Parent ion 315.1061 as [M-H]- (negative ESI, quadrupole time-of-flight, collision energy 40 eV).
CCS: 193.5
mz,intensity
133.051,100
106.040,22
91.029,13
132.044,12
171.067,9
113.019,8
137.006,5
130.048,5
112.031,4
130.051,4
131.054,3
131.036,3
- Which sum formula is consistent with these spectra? C16H14F2N4O
- How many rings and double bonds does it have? 11
- What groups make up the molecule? benzene ring; pyrimidine; aryl fluoride
- Identity: N-[2-(3,4-difluorophenyl)oxolan-3-yl]-7H-pyrrolo[2,3-d]pyrimidin-4-amine
- 2D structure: c12cc[nH]c1ncnc2NC1CCOC1c1ccc(F)c(F)c1
